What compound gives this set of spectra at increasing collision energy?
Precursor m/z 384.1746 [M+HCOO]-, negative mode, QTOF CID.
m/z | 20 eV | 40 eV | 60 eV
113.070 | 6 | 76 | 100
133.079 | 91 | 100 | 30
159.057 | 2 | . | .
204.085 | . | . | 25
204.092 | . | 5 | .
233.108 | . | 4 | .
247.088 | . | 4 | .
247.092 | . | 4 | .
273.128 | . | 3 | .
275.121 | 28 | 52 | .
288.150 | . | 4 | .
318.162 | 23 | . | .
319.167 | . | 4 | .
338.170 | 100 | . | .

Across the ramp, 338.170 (C17H22F2N3O2-) is the base peak at the low end and 113.070 (C5H9N2O-) at the high end.
Fragments	338.170 C17H22F2N3O2-; 318.162 C17H21FN3O2-; 133.079 C5H10FN2O-; 113.070 C5H9N2O-
Formula	C17H23F2N3O2
Smiles	CC(NC(=O)NCC1(c2ccc(F)cc2)CCC1)C(=O)NCCF
